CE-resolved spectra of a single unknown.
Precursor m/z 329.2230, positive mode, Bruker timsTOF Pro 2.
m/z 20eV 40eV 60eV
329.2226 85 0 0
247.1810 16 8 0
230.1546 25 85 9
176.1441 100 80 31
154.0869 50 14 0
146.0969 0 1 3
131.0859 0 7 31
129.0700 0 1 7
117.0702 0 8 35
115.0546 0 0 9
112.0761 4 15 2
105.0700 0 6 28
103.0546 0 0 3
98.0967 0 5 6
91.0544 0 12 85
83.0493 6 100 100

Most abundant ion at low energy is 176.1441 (C12H18N+); at high energy it is 83.0493 (C5H7O+).
1. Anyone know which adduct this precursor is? [M+H]+
2. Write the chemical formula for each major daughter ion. 247.1810 C15H23N2O+; 230.1546 C15H20NO+; 176.1441 C12H18N+; 154.0869 C8H12NO2+; 131.0859 C10H11+; 117.0702 C9H9+; 112.0761 C6H10NO+; 105.0700 C8H9+
3. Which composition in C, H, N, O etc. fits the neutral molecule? C20H28N2O2
4. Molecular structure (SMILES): CC1CC1C(=O)NCCC(=O)N1CCCC(c2ccccc2)CC1
